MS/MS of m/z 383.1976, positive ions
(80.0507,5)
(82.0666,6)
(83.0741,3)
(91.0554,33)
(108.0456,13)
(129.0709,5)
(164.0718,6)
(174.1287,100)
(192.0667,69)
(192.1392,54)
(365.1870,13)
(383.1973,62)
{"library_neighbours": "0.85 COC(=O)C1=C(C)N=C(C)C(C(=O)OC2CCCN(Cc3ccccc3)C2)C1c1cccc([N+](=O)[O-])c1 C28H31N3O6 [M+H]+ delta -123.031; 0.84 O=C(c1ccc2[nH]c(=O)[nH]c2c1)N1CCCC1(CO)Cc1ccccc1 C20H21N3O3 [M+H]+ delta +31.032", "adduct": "[M+H]+", "formula": "C22H26N2O4", "fragments": "365.1870 C22H25N2O3+, 192.1392 C12H18NO+, 192.0667 C10H10NO3+, 174.1287 C12H16N+, 91.0554 C7H7+", "smiles": "CCC(=O)Nc1ccc(O)c(C(=O)N2CCCC(CO)(c3ccccc3)C2)c1", "name": "N-{4-hydroxy-3-[3-(hydroxymethyl)-3-phenylpiperidine-1-carbonyl]phenyl}propanamide", "instrument": "Bruker timsTOF Pro 2", "collision_energy": "stepped 20/40/60 eV", "ccs": "194.0"}
